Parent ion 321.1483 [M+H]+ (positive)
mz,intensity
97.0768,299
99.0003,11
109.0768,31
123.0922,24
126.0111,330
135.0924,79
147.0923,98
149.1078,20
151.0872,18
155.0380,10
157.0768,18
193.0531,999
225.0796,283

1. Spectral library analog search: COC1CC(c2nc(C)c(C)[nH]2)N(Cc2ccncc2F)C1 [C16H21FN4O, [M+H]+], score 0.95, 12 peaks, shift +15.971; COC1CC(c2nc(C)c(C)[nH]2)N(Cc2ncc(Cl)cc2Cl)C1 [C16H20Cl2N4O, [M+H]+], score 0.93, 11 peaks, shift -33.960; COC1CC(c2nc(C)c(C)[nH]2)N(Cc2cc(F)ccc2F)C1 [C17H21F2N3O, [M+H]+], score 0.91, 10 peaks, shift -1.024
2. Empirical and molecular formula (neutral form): C16H21ClN4O
3. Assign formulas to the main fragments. 225.0796 C11H14ClN2O+; 193.0531 C10H10ClN2+; 147.0923 C9H11N2+; 126.0111 C6H5ClN+; 97.0768 C5H9N2+
4. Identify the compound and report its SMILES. COC1CC(c2nc(C)c(C)[nH]2)N(Cc2ccncc2Cl)C1
5. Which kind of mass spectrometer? Bruker timsTOF Pro 2
6. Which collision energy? 40 eV
7. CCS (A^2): 167.6
